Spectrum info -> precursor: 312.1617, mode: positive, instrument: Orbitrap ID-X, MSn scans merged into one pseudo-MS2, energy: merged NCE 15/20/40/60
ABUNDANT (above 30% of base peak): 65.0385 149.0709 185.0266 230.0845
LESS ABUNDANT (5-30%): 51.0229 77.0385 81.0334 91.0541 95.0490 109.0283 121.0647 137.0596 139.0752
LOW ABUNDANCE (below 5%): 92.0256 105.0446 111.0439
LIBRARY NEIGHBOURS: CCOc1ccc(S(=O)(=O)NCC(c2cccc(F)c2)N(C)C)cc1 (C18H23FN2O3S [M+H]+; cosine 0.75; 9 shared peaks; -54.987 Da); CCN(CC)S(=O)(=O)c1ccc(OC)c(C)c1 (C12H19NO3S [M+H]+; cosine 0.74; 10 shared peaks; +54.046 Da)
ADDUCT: [M+H]+
NEUTRAL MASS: 311.1555
FORMULA: C16H25NO3S
DIAGNOSTIC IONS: 77.0385 = phenyl
RDBE: 5
SMILES: CCOc1ccc(S(=O)(=O)N(CC)C2CCCCC2)cc1
